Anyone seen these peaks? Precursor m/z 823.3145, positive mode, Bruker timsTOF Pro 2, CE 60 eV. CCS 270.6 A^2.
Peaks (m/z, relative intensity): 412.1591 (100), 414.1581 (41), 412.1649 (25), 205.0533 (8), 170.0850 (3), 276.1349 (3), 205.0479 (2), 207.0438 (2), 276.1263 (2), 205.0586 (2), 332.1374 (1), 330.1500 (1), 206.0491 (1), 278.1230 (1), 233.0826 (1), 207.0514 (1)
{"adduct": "[2M+H]+", "formula": "C20H24ClF2N3O2", "smiles": "c1cccc(-n2ncc3c2CC(C)(C)CN(C(=O)CCOCC(F)F)C3)c1Cl"}
